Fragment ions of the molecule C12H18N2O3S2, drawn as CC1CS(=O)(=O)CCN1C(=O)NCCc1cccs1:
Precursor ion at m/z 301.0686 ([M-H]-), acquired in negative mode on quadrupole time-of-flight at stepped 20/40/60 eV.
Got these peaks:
<mz_values>63.9632 84.0821 85.0410 131.0165 148.0434 195.0593 301.0697</mz_values>
<intensity_values>30 55 146 35 1000 305 21</intensity_values>
